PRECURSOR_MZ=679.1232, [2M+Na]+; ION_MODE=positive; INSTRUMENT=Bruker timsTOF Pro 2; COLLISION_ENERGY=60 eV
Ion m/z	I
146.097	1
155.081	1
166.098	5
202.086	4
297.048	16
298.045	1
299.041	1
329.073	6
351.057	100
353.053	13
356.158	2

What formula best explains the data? C12H16N4O3S2
Report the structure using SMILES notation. COCc1nc2n(n1)CCCC2NS(=O)(=O)c1cccs1
Compound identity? N-[2-(methoxymethyl)-5H,6H,7H,8H-[1,2,4]triazolo[1,5-a]pyridin-8-yl]thiophene-2-sulfonamide
